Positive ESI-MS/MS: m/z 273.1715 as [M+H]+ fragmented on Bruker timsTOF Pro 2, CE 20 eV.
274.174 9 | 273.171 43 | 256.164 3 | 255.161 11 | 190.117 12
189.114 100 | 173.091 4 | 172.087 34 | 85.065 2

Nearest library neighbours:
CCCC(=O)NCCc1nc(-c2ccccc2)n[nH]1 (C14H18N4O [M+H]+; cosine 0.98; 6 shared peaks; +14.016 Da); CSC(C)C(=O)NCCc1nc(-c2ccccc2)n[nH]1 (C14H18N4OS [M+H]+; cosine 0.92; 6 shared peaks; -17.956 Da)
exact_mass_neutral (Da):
272.1637
Anyone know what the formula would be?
C15H20N4O
Parent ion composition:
C15H21N4O+
Assign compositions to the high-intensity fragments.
255.161 C15H19N4+, 189.114 C10H13N4+, 172.087 C10H10N3+
What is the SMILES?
CC(C)CC(=O)NCCc1nc(-c2ccccc2)n[nH]1
